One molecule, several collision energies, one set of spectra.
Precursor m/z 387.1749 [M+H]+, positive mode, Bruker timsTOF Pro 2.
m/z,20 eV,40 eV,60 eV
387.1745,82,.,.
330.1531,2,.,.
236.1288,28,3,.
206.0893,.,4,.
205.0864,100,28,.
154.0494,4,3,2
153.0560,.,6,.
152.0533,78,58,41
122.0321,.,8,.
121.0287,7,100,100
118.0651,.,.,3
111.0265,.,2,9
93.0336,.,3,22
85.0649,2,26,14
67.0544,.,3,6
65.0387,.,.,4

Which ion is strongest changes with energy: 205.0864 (C12H13O3+) at the low end, 121.0287 (C7H5O2+) at the high end.
1. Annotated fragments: 236.1288 C13H18NO3+, 205.0864 C12H13O3+, 152.0533 C8H10NS+, 121.0287 C7H5O2+, 93.0336 C6H5O+, 85.0649 C5H9O+
2. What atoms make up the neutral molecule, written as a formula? C21H26N2O3S
3. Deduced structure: CN(Cc1nc2c(s1)CCCC2)C(=O)c1ccc(OCC2CCCO2)cc1
